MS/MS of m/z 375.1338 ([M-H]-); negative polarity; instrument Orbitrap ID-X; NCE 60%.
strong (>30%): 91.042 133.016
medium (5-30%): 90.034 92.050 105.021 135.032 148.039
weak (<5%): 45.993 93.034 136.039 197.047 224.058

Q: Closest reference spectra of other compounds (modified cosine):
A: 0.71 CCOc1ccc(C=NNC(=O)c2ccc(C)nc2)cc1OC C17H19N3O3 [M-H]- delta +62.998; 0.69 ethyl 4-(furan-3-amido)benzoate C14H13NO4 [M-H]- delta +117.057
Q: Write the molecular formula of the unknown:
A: C22H20N2O4
Q: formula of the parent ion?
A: C22H19N2O4-
Q: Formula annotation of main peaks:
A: 148.039 C8H6NO2-; 135.032 C7H5NO2-; 92.050 C6H6N-; 91.042 C6H5N-; 90.034 C6H4N-
Q: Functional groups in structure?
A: carboxylic acid; methoxy; aniline nitrogen; benzene ring
Q: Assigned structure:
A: COc1cccc(C=NNc2ccccc2C(=O)O)c1OCc1ccccc1
